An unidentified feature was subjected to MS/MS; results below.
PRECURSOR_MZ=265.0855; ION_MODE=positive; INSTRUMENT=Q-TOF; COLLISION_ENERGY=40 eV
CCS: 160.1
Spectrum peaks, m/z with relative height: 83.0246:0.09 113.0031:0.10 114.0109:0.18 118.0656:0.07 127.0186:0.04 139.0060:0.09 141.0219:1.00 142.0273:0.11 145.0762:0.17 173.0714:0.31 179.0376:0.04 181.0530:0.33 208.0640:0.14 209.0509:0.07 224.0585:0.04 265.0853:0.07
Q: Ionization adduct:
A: [M+H]+
Q: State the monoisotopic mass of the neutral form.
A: 264.0778
Q: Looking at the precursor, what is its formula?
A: C12H14ClN4O+
Q: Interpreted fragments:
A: 181.0530 C9H10ClN2+, 145.0762 C9H9N2+, 141.0219 C6H6ClN2+, 114.0109 C5H5ClN+, 83.0246 C3H3N2O+
Q: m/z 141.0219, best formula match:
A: C6H6ClN2+
Q: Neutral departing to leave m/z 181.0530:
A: C3H4N2O
Q: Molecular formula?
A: C12H13ClN4O
Q: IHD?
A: 8
Q: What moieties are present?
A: aniline nitrogen; pyridine; pyrrolidine; aryl chloride
Q: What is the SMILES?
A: c1cc(N2CCC(c3nc(C)no3)C2)c(Cl)cn1
